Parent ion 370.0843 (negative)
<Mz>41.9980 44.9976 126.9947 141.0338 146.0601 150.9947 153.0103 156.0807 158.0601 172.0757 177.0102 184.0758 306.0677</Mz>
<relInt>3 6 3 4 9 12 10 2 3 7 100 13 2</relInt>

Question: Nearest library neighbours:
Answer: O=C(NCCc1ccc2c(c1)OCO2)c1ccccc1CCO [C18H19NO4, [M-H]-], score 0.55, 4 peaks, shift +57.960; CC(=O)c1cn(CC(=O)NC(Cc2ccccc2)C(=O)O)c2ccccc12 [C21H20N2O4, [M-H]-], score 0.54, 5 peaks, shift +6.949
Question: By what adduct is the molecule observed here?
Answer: [M+HCOO]-
Question: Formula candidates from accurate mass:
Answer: C12H13ClFN7O (+2.1 ppm), C7H18F3N5O2S2 (+2.1 ppm), C19H16ClNO2 (-2.6 ppm), C12H15N5O4S (+5.0 ppm); 34 CHNOPSFCl formulas within 5 ppm
Question: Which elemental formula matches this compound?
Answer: C19H16ClNO2
Question: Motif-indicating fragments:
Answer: 41.9980 = cyanate
Question: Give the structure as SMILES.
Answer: Cc1cccc(C)c1NC(=O)C1=Cc2cc(Cl)ccc2OC=C1
Question: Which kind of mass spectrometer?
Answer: Orbitrap ID-X
Question: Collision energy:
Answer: NCE 60
